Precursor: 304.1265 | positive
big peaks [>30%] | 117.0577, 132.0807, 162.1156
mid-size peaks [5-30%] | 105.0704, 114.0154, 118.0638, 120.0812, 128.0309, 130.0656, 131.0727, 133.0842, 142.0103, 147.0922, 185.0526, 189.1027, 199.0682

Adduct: [M+H]+
Candidate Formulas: C10H23ClFN3O2S (+2.9 ppm), C16H15F2N3O (+3.0 ppm), C10H17F4N3O3 (-4.6 ppm), C12H22N3O2PS (+7.2 ppm); 33 CHNOPSFCl formulas within 10 ppm
Formula: C16H15F2N3O
Fragments: 189.1027 C11H13N2O+; 185.0526 C8H7F2N2O+; 162.1156 C10H14N2+; 142.0103 C6H2F2NO+; 132.0807 C9H10N+; 120.0812 C8H10N+; 117.0577 C8H7N+; 114.0154 C5H2F2N+
Smiles: CN1CCN(C(=O)c2ncc(F)cc2F)c2ccccc2C1
Name: 1-(3,5-difluoropyridine-2-carbonyl)-4-methyl-2,3,4,5-tetrahydro-1H-1,4-benzodiazepine
Instrument: Bruker timsTOF Pro 2
Collision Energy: 40 eV
